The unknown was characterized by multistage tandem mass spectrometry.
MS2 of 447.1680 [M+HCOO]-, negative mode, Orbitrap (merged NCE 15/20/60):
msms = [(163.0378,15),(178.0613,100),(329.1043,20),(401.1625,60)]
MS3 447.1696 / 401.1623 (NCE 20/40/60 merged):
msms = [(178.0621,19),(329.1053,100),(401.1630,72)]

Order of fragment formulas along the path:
C21H24FN4O6-, minus CH2O2 gives C20H22FN4O4-
- So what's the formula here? C20H23FN4O4
- Elucidated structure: COCCCn1c(C(=O)Nc2ccc(C)c(F)c2)cc2c(=O)n(C)c(=O)n(C)c21
